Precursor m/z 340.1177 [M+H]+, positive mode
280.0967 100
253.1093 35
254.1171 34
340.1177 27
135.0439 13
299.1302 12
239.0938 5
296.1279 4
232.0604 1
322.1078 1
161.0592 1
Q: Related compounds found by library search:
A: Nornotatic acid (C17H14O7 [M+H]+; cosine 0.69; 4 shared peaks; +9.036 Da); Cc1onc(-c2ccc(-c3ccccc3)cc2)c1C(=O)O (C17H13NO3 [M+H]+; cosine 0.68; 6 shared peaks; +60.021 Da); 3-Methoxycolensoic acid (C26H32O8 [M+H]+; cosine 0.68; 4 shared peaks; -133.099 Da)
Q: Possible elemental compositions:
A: C19H17NO5 (-0.7 ppm), C15H13F4N5 (-0.8 ppm), C9H21ClF3N5OS (-0.9 ppm), C12H22F5NS2 (-2.8 ppm), C12H14FN7O4 (+3.8 ppm); 35 CHNOPSFCl formulas within 5 ppm
Q: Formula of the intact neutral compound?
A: C19H17NO5
Q: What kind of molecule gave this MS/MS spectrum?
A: Anisoles
Q: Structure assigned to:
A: mofezolac
Q: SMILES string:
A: COc1ccc(-c2noc(CC(=O)O)c2-c2ccc(OC)cc2)cc1
Q: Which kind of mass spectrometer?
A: Orbitrap ID-X
Q: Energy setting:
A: 15% (normalized)
